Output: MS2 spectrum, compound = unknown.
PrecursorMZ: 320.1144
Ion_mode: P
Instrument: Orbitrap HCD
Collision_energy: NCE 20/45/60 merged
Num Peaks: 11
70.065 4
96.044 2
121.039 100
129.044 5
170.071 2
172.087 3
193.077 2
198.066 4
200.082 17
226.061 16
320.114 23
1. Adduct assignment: [M+H]+
2. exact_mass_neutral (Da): 319.1069
3. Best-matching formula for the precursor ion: C17H14N5O2+
4. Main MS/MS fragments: 226.061 C12H8N3O2+, 200.082 C11H10N3O+, 121.039 C6H5N2O+
5. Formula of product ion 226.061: C12H8N3O2+
6. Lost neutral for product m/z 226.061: C5H6N2
7. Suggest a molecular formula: C17H13N5O2
8. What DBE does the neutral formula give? 14
9. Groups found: amide; pyridine; pyrimidine
10. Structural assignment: Cn1c(C(=O)Nc2cccnc2)cc2c(=O)n3ccccc3nc21
